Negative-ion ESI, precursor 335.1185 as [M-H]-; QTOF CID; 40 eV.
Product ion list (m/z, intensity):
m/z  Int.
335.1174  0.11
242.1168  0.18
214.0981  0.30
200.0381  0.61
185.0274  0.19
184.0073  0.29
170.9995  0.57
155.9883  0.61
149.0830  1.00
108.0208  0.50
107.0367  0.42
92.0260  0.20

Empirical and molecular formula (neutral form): C15H20N4O3S. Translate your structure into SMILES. c1(OCC)ccc(S(=O)(=O)NC2CCc3nnc(C)n3C2)cc1.
